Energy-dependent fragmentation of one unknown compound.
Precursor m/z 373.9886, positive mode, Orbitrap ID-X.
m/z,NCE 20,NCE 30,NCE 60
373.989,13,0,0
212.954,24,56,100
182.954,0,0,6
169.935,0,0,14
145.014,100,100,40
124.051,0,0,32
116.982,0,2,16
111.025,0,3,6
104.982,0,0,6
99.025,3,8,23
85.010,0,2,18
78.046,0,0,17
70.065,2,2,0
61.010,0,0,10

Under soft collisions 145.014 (C6H9S2+) leads; under hard collisions 212.954 (C8H6BrO2+) leads.
Adduct: [M+H-H2O]+
Formula: C14H18BrNO3S2
Smiles: COc1ccc(Br)c(C(=O)NCC2(O)CSCCSC2)c1
